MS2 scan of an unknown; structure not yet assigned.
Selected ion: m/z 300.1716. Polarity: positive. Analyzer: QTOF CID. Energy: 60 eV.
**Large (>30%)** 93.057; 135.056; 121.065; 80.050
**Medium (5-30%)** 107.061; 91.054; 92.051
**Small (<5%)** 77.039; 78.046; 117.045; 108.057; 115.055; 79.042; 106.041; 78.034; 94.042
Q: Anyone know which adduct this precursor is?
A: [M+H]+
Q: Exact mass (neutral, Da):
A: 299.1634
Q: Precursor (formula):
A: C17H22N3O2+
Q: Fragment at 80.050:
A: C5H6N+
Q: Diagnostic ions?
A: 91.054 = benzyl/tropylium, 77.039 = phenyl
Q: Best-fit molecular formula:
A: C17H21N3O2
Q: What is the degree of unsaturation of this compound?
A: 9
Q: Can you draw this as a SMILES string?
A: COc1cccc(CC(C)NC(=O)NCc2ccncc2)c1
